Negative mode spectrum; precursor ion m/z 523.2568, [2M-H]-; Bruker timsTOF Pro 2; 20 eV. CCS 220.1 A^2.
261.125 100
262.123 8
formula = C14H18N2O3
